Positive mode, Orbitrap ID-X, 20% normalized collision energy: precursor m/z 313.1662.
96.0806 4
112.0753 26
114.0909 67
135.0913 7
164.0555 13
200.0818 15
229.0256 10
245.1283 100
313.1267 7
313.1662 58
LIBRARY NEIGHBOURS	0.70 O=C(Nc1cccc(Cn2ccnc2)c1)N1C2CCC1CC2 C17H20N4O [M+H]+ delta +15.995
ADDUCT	[M+H]+
FORMULA	C17H20N4O2
FRAGMENTS	245.1283 C14H17N2O2+; 200.0818 C11H10N3O+; 114.0909 C6H12NO+; 112.0753 C6H10NO+; 96.0806 C6H10N+
SMILES	O=C(Nc1cccc(Cn2cccn2)c1)N1C2CCC1COC2
